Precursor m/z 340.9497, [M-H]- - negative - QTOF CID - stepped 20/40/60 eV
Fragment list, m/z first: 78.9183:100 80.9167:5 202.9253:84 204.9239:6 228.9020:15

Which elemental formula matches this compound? C13H9BrClFN2O
What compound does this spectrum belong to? 2-(2-bromo-5-chlorophenyl)-N-(3-fluoropyridin-4-yl)acetamide
Annotated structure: O=C(Cc1cc(Cl)ccc1Br)Nc1ccncc1F
